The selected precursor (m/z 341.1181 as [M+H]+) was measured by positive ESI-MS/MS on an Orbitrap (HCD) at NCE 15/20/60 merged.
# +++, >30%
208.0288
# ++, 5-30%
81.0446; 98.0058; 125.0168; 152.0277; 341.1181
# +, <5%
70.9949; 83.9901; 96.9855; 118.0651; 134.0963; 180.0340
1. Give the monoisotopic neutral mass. 340.1106
2. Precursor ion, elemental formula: C16H17N6OS+
3. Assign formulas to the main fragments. 208.0288 C7H6N5OS+, 180.0340 C6H6N5S+, 98.0058 C4H4NS+
4. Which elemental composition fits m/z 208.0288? C7H6N5OS+
5. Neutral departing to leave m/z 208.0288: C9H11N
6. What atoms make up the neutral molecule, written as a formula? C16H16N6OS
7. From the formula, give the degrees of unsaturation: 12
8. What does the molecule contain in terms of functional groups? amide; thioether; benzene ring; pyrimidine
9. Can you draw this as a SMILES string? Cn1nnc2c(SCC(=O)N3CCCc4ccccc43)ncnc21
